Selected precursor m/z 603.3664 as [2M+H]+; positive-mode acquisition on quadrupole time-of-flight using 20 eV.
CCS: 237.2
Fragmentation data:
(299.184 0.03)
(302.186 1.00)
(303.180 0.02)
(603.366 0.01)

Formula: C17H23N3O2
